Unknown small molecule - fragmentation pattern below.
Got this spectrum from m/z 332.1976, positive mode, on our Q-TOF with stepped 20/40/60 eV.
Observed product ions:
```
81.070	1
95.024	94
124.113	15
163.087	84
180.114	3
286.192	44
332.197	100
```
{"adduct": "[M+H]+", "neutral_losses": "CH2O2 (formic acid (or H2O + CO)) to 286.192", "formula": "C18H25N3O3", "groups": "carboxylic acid; amide; pyrrolidine; pyrazole", "smiles": "O=C(O)C1CC2CCCCC2N1C(=O)c1ccn(C2CCCC2)n1"}
